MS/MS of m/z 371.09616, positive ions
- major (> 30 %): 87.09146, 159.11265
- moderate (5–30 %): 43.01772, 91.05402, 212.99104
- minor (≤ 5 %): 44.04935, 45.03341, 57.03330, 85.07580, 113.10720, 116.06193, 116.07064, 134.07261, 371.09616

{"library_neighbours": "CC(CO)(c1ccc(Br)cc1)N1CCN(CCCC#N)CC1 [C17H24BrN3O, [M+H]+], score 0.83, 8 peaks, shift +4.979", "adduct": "[M+H]+", "formula": "C16H23BrN2O3", "fragments": "212.99104 C9H10BrO+; 159.11265 C7H15N2O2+; 116.06193 C9H8+; 113.10720 C6H13N2+; 87.09146 C4H11N2+; 45.03341 C2H5O+; 43.01772 C2H3O+", "rdbe": "6", "smiles": "CC(O)C(=O)N1CCN(C(C)(CO)c2ccc(Br)cc2)CC1", "instrument": "Orbitrap ID-X", "collision_energy": "NCE 15/20/60 merged"}
